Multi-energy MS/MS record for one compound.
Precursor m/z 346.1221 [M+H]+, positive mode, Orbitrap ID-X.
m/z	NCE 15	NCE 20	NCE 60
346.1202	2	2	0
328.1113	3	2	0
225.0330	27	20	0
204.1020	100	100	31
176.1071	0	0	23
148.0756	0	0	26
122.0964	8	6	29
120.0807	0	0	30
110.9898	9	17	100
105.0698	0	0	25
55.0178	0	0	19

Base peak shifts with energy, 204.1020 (C12H14NO2+) first, then 110.9898 (C5H3OS+) at the top of the ramp.
Formula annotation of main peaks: 225.0330 C9H9N2O3S+, 204.1020 C12H14NO2+, 176.1071 C11H14NO+, 148.0756 C9H10NO+, 122.0964 C8H12N+, 120.0807 C8H10N+, 110.9898 C5H3OS+, 105.0698 C8H9+
Chemical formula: C17H19N3O3S
Structure, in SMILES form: Cc1ccc(NC(=O)CCC(=O)NNC(=O)c2cccs2)cc1C
